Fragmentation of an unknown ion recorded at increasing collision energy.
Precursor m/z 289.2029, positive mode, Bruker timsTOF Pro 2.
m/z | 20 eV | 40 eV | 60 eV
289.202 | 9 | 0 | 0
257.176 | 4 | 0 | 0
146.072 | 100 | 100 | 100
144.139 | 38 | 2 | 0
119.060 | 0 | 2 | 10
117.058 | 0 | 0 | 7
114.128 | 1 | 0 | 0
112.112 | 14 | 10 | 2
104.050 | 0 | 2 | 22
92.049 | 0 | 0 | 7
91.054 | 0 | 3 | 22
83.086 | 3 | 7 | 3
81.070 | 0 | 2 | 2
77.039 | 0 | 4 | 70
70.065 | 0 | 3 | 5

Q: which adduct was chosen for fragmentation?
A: [M+H]+
Q: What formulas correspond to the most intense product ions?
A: 146.072 C8H8N3+, 144.139 C8H18NO+, 112.112 C7H14N+, 77.039 C6H5+
Q: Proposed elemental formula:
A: C16H24N4O
Q: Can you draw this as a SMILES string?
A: COC(CNCc1nncn1-c1ccccc1)CC(C)C
